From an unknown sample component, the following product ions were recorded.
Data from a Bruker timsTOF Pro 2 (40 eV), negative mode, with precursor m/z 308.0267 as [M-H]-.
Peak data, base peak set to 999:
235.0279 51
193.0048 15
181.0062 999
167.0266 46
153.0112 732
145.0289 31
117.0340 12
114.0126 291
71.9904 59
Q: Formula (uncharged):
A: C13H12ClN3O2S
Q: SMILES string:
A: Cc1nsc(NC(=O)C2COc3ccc(Cl)cc3C2)n1
